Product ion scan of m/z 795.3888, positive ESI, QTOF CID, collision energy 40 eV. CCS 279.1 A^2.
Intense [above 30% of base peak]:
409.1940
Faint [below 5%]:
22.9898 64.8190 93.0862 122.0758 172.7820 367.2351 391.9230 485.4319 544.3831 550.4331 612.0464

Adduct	[2M+Na]+
Neutral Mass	386.2006
Formula	C22H27FN2O3
Precursor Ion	C44H54F2N4NaO6+
Smiles	O=C(c1ccc(-c2ccc(F)cc2)o1)N(CCN1CCOCC1)C1CCCC1
